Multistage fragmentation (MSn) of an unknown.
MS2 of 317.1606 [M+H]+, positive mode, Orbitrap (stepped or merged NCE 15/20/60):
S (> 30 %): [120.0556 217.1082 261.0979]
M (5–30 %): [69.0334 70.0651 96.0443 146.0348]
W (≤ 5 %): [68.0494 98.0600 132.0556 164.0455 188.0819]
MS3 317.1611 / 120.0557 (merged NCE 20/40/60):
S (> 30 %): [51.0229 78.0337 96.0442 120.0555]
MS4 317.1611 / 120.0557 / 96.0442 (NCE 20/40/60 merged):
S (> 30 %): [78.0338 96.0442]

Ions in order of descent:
C16H21N4O3+, minus C10H15NO3 gives C6H6N3+
1. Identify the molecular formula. C16H20N4O3
2. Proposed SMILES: C1CC(c2nc(-c3ccccn3)no2)CN1C(=O)OC(C)(C)C
3. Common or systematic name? tert-butyl 3-[3-(pyridin-2-yl)-1,2,4-oxadiazol-5-yl]pyrrolidine-1-carboxylate
